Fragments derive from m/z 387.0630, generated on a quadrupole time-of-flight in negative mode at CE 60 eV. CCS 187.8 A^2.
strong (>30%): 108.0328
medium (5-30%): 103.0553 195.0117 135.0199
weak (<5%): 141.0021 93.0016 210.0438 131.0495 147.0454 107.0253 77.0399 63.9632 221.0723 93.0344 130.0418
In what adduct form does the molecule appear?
[M-H]-
Write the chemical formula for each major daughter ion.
195.0117 C9H7O3S-, 135.0199 C6H3N2O2-, 108.0328 C5H4N2O-
Which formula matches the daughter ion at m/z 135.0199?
C6H3N2O2-
The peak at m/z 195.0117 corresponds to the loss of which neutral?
C7H7F3N2O
Which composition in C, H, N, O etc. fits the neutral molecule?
C16H15F3N2O4S
SMILES:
CCS(=O)(=O)c1ccccc1C(=O)Nc1ccc(OCC(F)(F)F)nc1
